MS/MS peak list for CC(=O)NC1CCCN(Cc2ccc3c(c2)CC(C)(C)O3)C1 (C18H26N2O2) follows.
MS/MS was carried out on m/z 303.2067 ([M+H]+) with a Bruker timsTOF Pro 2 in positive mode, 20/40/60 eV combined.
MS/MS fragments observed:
mass  Height  Ion
303.2071  3  C18H27N2O2+
161.0970  100  C11H13O+
143.0864  2  C11H11+
119.0499  11  C8H7O+
91.0554  11  C7H7+
Collision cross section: 178.9
